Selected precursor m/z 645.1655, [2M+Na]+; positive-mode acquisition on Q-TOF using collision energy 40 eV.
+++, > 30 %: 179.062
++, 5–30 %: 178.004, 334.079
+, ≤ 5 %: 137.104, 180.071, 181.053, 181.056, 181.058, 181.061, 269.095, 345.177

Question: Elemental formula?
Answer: C12H17N5OS2
Question: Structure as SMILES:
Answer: CCc1cnc(CN(C)C(=O)Nc2nnc(CC)s2)s1
